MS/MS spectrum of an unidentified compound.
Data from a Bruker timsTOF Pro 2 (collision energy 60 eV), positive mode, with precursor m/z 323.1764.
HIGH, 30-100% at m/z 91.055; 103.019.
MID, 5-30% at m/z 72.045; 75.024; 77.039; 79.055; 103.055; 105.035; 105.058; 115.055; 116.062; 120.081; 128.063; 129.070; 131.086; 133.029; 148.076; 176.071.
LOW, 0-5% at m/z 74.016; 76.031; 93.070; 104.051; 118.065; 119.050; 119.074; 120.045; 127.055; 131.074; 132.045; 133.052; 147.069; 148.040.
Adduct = [M+H]+
Formula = C20H22N2O2
Smiles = CN(C)C(=O)c1cccc(C(=O)N2CCCC2c2ccccc2)c1
Name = N,N-dimethyl-3-(2-phenylpyrrolidine-1-carbonyl)benzamide
